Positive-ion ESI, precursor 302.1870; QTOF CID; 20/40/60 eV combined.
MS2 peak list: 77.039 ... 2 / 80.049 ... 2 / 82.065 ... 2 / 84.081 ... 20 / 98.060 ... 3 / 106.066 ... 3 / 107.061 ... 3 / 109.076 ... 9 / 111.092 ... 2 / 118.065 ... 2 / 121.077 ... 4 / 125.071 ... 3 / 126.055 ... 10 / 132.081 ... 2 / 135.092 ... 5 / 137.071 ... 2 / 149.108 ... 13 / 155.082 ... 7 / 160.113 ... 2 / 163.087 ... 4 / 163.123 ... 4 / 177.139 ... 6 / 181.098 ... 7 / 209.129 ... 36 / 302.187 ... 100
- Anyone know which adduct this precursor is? [M+H]+
- Monoisotopic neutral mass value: 301.1790
- Assigned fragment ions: 209.129 C11H17N2O2+; 149.108 C9H13N2+; 84.081 C5H10N+
- Loss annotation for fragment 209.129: C6H7N
- Telltale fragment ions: 84.081 = tetrahydropyridinium (piperidine type)
- Composition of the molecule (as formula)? C17H23N3O2
- Key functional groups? amide; lactam; aniline nitrogen; benzene ring; piperidine
- Connectivity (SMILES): O=C1CC(C(=O)N2CCCC(Nc3ccccc3)C2)CCN1
